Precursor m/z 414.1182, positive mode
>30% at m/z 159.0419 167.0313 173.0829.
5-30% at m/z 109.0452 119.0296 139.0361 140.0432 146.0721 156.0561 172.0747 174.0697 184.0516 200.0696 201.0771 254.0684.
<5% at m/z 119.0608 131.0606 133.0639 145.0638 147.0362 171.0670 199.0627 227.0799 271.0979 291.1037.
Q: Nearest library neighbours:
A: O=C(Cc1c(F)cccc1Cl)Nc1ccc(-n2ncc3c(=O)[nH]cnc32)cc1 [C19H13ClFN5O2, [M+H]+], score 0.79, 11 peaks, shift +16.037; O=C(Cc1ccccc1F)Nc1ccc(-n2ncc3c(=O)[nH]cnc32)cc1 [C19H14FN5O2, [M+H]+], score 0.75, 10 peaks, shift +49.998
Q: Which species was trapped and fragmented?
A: [M+H]+
Q: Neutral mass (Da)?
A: 413.1100
Q: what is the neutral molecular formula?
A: C20H14F3N5O2
Q: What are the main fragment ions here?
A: 254.0684 C12H8N5O2+, 159.0419 C8H6F3+, 119.0296 C8H4F+, 109.0452 C7H6F+
Q: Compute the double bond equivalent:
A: 15
Q: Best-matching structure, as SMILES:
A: O=C(Cc1cccc(C(F)(F)F)c1)Nc1ccc(-n2ncc3c(=O)[nH]cnc32)cc1
Q: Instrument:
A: Bruker timsTOF Pro 2
Q: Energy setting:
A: 60 eV
Q: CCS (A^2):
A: 204.1
